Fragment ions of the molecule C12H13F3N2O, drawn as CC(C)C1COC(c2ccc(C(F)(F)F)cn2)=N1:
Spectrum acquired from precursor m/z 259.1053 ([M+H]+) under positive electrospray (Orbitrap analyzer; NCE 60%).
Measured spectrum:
| m/z | rel. int. |
|---|---|
| 41.039 | 368 |
| 43.054 | 33 |
| 45.033 | 530 |
| 57.070 | 32 |
| 67.054 | 21 |
| 69.070 | 469 |
| 146.021 | 58 |
| 164.032 | 810 |
| 173.032 | 999 |
| 192.027 | 42 |
